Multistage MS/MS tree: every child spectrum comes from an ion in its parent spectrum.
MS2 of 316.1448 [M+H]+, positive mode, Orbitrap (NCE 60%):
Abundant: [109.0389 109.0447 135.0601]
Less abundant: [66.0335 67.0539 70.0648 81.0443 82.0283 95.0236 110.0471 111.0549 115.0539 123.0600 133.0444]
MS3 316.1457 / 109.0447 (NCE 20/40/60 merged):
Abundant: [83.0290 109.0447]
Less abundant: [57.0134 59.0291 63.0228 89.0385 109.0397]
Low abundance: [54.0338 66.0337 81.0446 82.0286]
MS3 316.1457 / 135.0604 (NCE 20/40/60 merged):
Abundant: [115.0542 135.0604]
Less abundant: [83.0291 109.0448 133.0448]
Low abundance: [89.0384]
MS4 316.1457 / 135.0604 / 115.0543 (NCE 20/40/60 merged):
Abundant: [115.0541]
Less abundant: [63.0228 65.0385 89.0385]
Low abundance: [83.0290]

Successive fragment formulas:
C17H19FN3O2+, minus C10H13N3O2 gives C7H6F+
C17H19FN3O2+, minus C8H11N3O2 gives C9H8F+, minus FH gives C9H7+
FORMULA: C17H18FN3O2
SMILES: COc1nccc(C(=O)N2CCCC2Cc2cccc(F)c2)n1
